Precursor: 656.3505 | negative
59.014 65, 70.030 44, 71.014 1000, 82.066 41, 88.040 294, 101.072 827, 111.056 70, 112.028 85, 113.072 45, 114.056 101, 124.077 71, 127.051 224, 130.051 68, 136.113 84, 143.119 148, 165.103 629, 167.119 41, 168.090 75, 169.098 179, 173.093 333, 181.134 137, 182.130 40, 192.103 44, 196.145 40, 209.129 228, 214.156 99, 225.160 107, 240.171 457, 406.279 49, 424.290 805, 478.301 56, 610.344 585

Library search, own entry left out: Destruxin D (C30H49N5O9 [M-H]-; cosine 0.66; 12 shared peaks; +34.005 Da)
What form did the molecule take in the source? [M+HCOO]-
Elemental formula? C29H49N5O9
Determine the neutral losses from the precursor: CH2O2 (formic acid from the adduct) to 610.344
Into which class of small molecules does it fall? Depsipeptides
Translate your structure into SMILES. CCC(C)C1NC(=O)C2CCCN2C(=O)C(CC(O)CO)OC(=O)CCNC(=O)C(C)N(C)C(=O)C(C(C)C)N(C)C1=O
Name: Destruxin Ed1
Known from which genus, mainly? Metarhizium
MS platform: Orbitrap ID-X
CE: merged NCE 15/20/60
